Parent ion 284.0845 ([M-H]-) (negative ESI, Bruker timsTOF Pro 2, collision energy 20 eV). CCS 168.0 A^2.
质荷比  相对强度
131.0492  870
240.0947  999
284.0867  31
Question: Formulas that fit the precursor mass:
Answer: C17H16ClNO (-0.9 ppm), C15H12FN3O2 (+1.5 ppm), C12H16ClF4N (+3.6 ppm), C8H9F2N9O (+6.9 ppm), C7H17ClFN7S (-7.3 ppm); 30 CHNOPSFCl formulas within 10 ppm
Question: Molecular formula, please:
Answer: C15H12FN3O2
Question: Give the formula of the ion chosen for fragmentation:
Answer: C15H11FN3O2-
Question: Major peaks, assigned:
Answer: 240.0947 C14H11FN3-
Question: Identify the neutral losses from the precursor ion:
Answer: CO2 (carbon dioxide) to 240.0947
Question: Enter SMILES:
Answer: O=C(O)c1n[nH]c2ccc(NCc3cccc(F)c3)cc12
